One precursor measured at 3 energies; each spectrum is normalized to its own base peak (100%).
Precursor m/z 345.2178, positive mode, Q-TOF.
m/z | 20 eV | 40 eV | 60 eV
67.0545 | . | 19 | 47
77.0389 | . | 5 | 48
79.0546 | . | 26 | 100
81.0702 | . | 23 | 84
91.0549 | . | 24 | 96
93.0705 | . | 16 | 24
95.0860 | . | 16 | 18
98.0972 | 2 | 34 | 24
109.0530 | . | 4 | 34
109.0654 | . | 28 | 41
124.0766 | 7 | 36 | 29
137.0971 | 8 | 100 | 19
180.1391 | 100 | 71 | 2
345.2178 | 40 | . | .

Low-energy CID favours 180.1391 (C11H18NO+), whereas high-energy CID favours 79.0546 (C6H7+).
ADDUCT: [M+H]+
FRAGMENTS: 180.1391 C11H18NO+; 137.0971 C9H13O+; 124.0766 C7H10NO+; 109.0654 C7H9O+; 109.0530 C6H7NO+; 98.0972 C6H12N+; 95.0860 C7H11+; 93.0705 C7H9+
FORMULA: C20H28N2O3
SMILES: COc1ccccc1NC(=O)CC(C)NC1C2CCOC2C12CCC2
